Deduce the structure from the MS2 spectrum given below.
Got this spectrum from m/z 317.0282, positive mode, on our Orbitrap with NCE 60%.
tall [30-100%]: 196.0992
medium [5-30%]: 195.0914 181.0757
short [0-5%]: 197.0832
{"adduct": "[M+H]+", "formula": "C15H13BrN2O", "smiles": "CC(=O)Nc1ccc2c(c1)c1cc(Br)ccc1n2C"}
